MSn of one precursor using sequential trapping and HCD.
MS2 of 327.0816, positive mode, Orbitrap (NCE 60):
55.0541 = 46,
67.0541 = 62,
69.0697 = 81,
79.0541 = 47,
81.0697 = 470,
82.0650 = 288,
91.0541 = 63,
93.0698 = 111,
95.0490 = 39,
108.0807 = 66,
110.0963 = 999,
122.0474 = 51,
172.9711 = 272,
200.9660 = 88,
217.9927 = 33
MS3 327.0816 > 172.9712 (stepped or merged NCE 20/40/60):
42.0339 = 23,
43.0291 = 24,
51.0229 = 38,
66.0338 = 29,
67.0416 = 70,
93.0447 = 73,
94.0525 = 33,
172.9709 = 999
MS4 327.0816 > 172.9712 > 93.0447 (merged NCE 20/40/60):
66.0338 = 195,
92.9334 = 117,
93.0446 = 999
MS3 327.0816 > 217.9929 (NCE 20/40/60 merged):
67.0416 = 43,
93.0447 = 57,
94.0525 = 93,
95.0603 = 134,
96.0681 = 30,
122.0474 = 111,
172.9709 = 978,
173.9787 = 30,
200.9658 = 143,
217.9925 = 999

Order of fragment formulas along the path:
C13H20BrN4O+ -(C8H14N2O)-> C5H6BrN2+ -(BrH)-> C5H5N2+
C13H20BrN4O+ -(C7H11N)-> C6H9BrN3O+
ADDUCT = [M+H]+
FORMULA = C13H19BrN4O
SMILES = Cn1ncc(Br)c1CC(=O)NC12CCCC1NCC2
